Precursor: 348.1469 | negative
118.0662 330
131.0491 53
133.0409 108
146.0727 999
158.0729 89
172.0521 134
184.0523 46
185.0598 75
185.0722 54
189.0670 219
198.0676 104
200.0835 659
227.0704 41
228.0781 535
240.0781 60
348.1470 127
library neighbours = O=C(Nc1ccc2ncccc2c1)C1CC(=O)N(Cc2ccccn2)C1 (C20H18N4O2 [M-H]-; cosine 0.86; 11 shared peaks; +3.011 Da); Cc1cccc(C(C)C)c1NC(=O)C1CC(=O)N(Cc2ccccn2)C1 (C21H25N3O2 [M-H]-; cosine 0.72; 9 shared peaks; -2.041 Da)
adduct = [M-H]-
candidate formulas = C19H19N5O2 (+0.9 ppm), C15H24FNO7 (+1.4 ppm), C13H25Cl2N7 (-1.9 ppm), C15H27NO6S (-5.0 ppm), C13H24ClN5O4 (+7.1 ppm); 54 CHNOPSFCl formulas within 10 ppm
formula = C19H19N5O2
fragments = 228.0781 C12H10N3O2-; 200.0835 C11H10N3O-; 189.0670 C10H9N2O2-; 146.0727 C8H8N3-; 118.0662 C8H8N-
smiles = Cc1n[nH]c2cc(NC(=O)C3CC(=O)N(Cc4ccccn4)C3)ccc12
instrument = Bruker timsTOF Pro 2
collision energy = 40 eV
ccs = 187.5
